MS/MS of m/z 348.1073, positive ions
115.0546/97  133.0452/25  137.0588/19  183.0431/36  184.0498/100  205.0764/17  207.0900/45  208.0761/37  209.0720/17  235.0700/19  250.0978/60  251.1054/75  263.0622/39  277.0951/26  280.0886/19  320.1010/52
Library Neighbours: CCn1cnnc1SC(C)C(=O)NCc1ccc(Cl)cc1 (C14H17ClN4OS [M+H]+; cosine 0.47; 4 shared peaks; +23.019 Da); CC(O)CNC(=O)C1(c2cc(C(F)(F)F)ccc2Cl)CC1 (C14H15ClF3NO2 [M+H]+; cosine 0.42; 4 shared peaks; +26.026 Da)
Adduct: [M+H]+
Formula: C16H12F3N5O
Fragments: 183.0431 C10H6F3+, 115.0546 C9H7+
Smiles: O=C(NC1(C(F)(F)F)CCc2ccccc21)c1ccn2nnnc2c1
Instrument: Bruker timsTOF Pro 2
Collision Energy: 20/40/60 eV combined
Ccs: 180.8
